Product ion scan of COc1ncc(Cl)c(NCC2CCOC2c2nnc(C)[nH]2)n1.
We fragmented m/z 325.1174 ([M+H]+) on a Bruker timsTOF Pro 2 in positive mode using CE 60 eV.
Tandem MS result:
{143.001   100 [C5H4ClN2O+], 136.087   44 [C7H10N3+], 160.028   33 [C5H7ClN3O+], 112.051   23 [C4H6N3O+], 78.035   21 [C5H4N+], 96.056   19 [C4H6N3+], 83.050   19 [C5H7O+], 84.056   18 [C3H6N3+]}
